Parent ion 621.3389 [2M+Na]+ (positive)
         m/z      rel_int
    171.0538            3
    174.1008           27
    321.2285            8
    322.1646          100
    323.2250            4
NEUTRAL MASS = 299.1746
FORMULA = C16H21N5O
PRECURSOR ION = C32H42N10NaO2+
SMILES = CC(NC(=O)N1CCC(c2nccn2C)C1)c1ccccn1
NAME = 3-(1-methyl-1H-imidazol-2-yl)-N-[(1S)-1-(pyridin-2-yl)ethyl]pyrrolidine-1-carboxamide
INSTRUMENT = Bruker timsTOF Pro 2
COLLISION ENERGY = 20/40/60 eV combined
CCS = 244.3
